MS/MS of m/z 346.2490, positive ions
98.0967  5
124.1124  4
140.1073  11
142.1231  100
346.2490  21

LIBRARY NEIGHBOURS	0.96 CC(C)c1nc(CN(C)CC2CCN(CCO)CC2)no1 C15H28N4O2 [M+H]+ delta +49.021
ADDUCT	[M+H]+
NEUTRAL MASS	345.2416
FORMULA	C20H31N3O2
GROUPS	amide, alcohol, secondary amine, tertiary amine, benzene ring, piperidine
SMILES	CC(NCC1CCN(CCO)CC1)C(=O)N1CCc2ccccc2C1
INSTRUMENT	Bruker timsTOF Pro 2
COLLISION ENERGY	20/40/60 eV combined
CCS	184.1
